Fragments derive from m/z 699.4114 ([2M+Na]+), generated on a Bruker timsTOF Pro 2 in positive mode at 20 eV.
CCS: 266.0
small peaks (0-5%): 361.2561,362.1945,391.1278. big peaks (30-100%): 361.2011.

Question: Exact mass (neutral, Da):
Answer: 338.2107
Question: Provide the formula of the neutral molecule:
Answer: C20H26N4O
